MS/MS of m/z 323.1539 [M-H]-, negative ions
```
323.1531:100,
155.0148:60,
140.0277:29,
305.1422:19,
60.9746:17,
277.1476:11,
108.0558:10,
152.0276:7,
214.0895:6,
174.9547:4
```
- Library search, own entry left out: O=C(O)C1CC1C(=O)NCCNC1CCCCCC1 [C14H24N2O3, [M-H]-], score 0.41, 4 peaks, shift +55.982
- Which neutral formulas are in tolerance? C13H26FN2O4P (-0.8 ppm), C15H24N4O2S (-2.5 ppm), C23H20N2 (-4.5 ppm); 15 CHNOPSFCl formulas within 5 ppm
- Candidate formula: C15H24N4O2S
- Give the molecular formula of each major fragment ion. 305.1422 C15H21N4OS-; 140.0277 C5H6N3S-; 60.9746 CHOS-
- Losses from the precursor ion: H2O (water) to 305.1422
- Functional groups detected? amide
- Best-matching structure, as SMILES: CC1CCCC(NC(=O)C[S+]([O-])c2n[nH]c(C3CC3)n2)C1C
- MS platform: Orbitrap ID-X
- CE: NCE 20
